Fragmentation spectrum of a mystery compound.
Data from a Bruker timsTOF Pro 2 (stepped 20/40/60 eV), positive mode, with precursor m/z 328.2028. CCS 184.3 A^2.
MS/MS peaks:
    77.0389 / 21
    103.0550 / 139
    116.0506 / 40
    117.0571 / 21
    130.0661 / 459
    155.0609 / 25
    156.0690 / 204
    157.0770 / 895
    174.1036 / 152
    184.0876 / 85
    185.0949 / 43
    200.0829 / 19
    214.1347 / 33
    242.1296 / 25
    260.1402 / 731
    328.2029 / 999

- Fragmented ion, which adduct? [M+H]+
- Precursor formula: C19H26N3O2+
- Base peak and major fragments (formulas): 260.1402 C14H18N3O2+, 174.1036 C10H12N3+, 157.0770 C10H9N2+, 156.0690 C10H8N2+, 130.0661 C9H8N+
- Formula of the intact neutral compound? C19H25N3O2
- Which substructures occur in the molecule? amide, benzene ring, imidazole
- 2D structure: CCC(OC1CCCC1)C(=O)NCc1ccccc1-n1ccnc1
